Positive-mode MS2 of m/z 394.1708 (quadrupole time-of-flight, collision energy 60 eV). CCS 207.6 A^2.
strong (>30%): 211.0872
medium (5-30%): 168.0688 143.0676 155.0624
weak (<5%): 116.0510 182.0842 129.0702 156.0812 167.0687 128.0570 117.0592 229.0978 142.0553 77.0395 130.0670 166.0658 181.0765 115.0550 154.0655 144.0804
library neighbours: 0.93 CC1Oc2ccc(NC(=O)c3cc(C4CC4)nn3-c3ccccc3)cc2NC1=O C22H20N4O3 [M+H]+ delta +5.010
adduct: [M+H]+
candidate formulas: C21H23N5OS (+3.0 ppm), C14H28N5O4PS (+9.1 ppm), C22H26ClF2NO (-9.1 ppm); 102 CHNOPSFCl formulas within 10 ppm
formula: C21H23N5OS
smiles: O=C(Nc1nc(CN2CCCC2)cs1)c1cc(C2CC2)nn1-c1ccccc1
